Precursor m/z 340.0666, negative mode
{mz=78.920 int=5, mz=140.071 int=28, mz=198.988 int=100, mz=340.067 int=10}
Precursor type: [M-H]-
Enter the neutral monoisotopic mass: 341.0739
Anyone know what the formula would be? C14H20BrN3O2
Precursor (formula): C14H19BrN3O2-
Resolved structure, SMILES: c1nc(C)c(Br)c(C)c1NC(=O)NC1CCCCC1O
Which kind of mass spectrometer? Bruker timsTOF Pro 2
CE: 20 eV
Collision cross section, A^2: 175.2
